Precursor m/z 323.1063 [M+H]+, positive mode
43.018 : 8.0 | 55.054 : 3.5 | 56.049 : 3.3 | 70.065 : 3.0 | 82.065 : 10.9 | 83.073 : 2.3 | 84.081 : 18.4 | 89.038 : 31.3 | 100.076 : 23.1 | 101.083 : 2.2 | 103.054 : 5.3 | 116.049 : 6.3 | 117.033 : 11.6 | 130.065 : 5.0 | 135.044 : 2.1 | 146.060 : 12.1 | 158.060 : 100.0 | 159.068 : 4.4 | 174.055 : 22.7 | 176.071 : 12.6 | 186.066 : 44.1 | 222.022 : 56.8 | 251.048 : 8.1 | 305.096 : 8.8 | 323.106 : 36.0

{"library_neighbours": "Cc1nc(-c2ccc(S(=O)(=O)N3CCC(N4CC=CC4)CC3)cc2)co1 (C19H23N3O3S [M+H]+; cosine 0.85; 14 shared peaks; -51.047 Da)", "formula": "C15H18N2O4S", "rdbe": "8", "smiles": "Cc1nc(-c2ccc(S(=O)(=O)N3CCC(CO)C3)cc2)co1", "instrument": "Orbitrap ID-X", "collision_energy": "NCE 20/30/60 merged"}
